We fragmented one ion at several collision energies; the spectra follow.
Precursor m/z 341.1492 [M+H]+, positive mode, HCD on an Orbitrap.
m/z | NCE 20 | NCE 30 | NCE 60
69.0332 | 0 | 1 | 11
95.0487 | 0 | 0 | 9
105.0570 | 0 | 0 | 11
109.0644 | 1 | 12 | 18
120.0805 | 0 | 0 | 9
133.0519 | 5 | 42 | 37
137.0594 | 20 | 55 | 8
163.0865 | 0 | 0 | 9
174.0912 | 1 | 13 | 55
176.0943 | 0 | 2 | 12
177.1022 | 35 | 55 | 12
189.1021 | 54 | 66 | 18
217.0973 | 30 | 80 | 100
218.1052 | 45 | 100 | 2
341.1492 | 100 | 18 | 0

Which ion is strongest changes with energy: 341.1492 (C19H21N2O4+) at the low end, 217.0973 (C12H13N2O2+) at the high end.
For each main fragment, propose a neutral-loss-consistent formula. 218.1052 C12H14N2O2+; 217.0973 C12H13N2O2+; 189.1021 C11H13N2O+; 177.1022 C10H13N2O+; 176.0943 C10H12N2O+; 174.0912 C11H12NO+; 137.0594 C8H9O2+; 133.0519 C8H7NO+
Provide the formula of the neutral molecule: C19H20N2O4
Structure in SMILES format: COc1ccc(OCC(=O)Nc2ccc(N3CCCC3=O)cc2)cc1
